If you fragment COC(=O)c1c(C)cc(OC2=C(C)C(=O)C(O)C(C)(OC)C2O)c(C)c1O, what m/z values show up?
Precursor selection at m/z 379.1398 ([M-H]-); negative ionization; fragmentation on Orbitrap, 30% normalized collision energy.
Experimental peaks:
107.0503, 11 C7H7O-; 119.0503, 3 C8H7O-; 151.0401, 3 C8H7O3-; 153.0558, 4 C8H9O3-; 163.0401, 84 C9H7O3-; 181.0506, 6 C9H9O4-; 195.0658, 100 C10H11O4-; 227.1071, 4 C15H15O2-; 242.0941, 2 C15H14O3-; 243.1017, 3 C15H15O3-; 253.0862, 4 C16H13O3-; 256.0733, 2 C15H12O4-; 271.0967, 2 C16H15O4-; 285.1121, 3 C17H17O4-; 303.1222, 91 C17H19O5-
